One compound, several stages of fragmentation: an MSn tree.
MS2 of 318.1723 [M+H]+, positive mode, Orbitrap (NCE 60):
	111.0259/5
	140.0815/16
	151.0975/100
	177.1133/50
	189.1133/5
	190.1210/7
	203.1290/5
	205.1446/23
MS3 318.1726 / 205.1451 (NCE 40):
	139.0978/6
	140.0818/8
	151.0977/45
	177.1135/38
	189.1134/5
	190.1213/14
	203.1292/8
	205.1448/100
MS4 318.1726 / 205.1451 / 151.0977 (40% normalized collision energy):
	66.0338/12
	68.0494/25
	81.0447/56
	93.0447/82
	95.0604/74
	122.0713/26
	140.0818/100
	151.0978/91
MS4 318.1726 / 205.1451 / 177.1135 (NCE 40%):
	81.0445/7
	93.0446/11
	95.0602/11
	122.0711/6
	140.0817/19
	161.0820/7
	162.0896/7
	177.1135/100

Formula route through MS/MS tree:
C16H21FN5O+, minus C5H4FNO gives C11H17N4+, minus C4H6 gives C7H11N4+
C16H21FN5O+, minus C5H4FNO gives C11H17N4+, minus C2H4 gives C9H13N4+
Q: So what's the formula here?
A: C16H20FN5O
Q: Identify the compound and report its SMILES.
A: c1(N2CCC(COc3ccc(F)cn3)C2)nccc(N(C)C)n1
